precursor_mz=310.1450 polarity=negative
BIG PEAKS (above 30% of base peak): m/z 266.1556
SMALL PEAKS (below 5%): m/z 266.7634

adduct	[M-H]-
neutral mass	311.1521
formula	C19H21NO3
fragments	266.1556 C18H20NO-
neutral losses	CO2 (carbon dioxide) to 266.1556
groups	carboxylic acid; amide; benzene ring
smiles	CC(C)c1ccccc1C(=O)Nc1cccc(C(C)C(=O)O)c1
instrument	Bruker timsTOF Pro 2
collision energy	stepped 20/40/60 eV
ccs	202.3
